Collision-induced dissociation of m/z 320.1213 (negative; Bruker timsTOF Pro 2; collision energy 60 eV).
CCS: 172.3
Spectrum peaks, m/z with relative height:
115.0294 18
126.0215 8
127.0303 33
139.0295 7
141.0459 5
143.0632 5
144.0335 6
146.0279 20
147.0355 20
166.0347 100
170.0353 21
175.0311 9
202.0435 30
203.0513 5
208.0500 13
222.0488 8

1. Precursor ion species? [M-H]-
2. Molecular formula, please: C16H17F2N3O2
3. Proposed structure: O=C(c1cccc2[nH]c(C(F)F)nc12)N1CC(C2CCOC2)C1
